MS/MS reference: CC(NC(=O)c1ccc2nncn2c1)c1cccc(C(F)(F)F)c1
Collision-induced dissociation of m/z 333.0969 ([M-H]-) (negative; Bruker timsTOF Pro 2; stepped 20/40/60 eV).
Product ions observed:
mz          norm. int.  annotation
91.0302     0.11
118.0412    0.83        C6H4N3-
145.0275    0.22        C7H4F3-
199.0261    0.02
214.0482    0.22        C10H7F3NO-
290.0907    0.04
318.0739    0.04        C15H9F3N4O-
333.0973    1.00        C16H12F3N4O-
CCS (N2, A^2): 177.7
